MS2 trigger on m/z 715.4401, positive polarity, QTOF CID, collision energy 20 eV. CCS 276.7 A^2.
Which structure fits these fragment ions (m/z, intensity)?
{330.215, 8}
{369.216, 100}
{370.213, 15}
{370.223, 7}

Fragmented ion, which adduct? [2M+Na]+. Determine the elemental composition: C20H30N2O3. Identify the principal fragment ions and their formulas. 369.216 C20H30N2NaO3+.
